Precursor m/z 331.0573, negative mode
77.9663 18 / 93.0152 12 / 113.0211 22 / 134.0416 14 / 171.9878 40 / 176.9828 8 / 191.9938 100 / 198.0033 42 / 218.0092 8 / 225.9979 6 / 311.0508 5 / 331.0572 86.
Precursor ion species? [M-H]-
Give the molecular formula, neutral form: C13H14F2N2O4S
Annotated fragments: 198.0033 C8H5FNO2S-, 191.9938 C6H4F2NO2S-, 171.9878 C6H3FNO2S-, 113.0211 C6H3F2-, 77.9663 NO2S-
Predicted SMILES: c1(F)ccc(S(=O)(=O)NC2CC(=O)N(C(C)C)C2=O)c(F)c1
Which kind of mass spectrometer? Bruker timsTOF Pro 2
Collision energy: stepped 20/40/60 eV
CCS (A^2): 170.4
